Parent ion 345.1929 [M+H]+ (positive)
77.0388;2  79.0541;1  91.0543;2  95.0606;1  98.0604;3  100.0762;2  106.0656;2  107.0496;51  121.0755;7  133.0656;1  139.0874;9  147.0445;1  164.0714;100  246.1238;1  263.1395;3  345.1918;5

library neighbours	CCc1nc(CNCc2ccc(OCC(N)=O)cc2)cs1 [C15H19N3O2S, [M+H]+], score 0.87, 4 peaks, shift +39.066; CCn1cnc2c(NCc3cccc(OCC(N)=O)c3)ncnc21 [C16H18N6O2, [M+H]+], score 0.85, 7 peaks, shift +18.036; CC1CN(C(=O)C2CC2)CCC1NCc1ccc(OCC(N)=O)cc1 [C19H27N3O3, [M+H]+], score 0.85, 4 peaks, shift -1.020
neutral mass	344.1848
candidate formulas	C18H24N4O3 (+2.3 ppm), C10H29ClN8OS (-5.0 ppm), C18H24F4N2 (-5.6 ppm), C13H24F4N4O2 (+6.1 ppm); 41 CHNOPSFCl formulas within 10 ppm
formula	C18H24N4O3
fragments	164.0714 C9H10NO2+; 139.0874 C7H11N2O+; 121.0755 C7H9N2+; 107.0496 C7H7O+; 98.0604 C5H8NO+
diagnostic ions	100.0762 = methylene-morpholinium, 77.0388 = phenyl
groups	amide; tertiary amine; benzene ring; morpholine; pyrazole
smiles	Cc1cnn(CC2CN(Cc3cccc(OCC(N)=O)c3)CCO2)c1
instrument	Bruker timsTOF Pro 2
collision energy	40 eV
ccs	177.4
